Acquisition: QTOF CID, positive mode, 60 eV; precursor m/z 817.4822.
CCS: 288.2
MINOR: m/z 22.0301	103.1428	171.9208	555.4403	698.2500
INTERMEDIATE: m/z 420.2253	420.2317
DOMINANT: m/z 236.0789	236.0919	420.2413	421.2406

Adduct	[2M+Na]+
Formula	C22H31N5O2
Fragments	236.0789 C12H11N3NaO+
Groups	tertiary amine; urea; benzene ring; piperidine; morpholine; imidazole
Smiles	n1c(CNC(=O)N2CCC(C)(N3CCOCC3)CC2)n(C2CC2)c2ccccc12
